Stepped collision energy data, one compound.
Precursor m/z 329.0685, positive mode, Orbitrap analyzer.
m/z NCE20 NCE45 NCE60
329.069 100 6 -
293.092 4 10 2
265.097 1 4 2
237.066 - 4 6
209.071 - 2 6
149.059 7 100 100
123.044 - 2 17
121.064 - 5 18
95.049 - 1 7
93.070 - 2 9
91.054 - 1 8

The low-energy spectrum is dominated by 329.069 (C17H14ClN2O3+), the high-energy spectrum by 149.059 (C9H9O2+).
ADDUCT	[M+H]+
FRAGMENTS	149.059 C9H9O2+, 123.044 C7H7O2+, 121.064 C8H9O+
FORMULA	C17H13ClN2O3
SMILES	O=C(Cn1c(Cl)nc2ccccc21)c1ccc2c(c1)OCCO2
